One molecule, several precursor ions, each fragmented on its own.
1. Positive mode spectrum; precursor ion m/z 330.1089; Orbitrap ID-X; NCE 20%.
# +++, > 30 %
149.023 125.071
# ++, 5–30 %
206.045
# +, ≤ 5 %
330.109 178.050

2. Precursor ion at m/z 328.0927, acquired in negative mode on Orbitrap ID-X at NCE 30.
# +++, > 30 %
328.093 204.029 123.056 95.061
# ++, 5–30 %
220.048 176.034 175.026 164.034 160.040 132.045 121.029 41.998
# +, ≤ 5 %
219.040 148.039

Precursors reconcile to 329.1016 from 330.1089 as [M+H]+; 329.1000 from 328.0927 as [M-H]-.
1. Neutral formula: C16H15N3O5
2. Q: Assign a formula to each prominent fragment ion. from the [M-H]- precursor, 204.029 C10H6NO4-, 175.026 C9H5NO3-, 164.034 C8H6NO3-, 123.056 C6H7N2O-, 95.061 C5H7N2-
3. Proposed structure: CC(=NNC(=O)CNC(=O)c1ccc2c(c1)OCO2)c1ccco1
